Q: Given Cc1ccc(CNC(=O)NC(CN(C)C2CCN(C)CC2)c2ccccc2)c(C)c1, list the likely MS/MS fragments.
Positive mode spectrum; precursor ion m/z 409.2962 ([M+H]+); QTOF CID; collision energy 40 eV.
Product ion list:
{"mz": [70.0652,96.0813,98.0968,119.0860,163.0871,174.1280,281.1651], "intensity": [113,24,999,442,55,42,76], "label": ["C4H8N+","C6H10N+","C6H12N+","C9H11+","C9H11N2O+","C12H16N+","C18H21N2O+"]}
CCS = 204.2
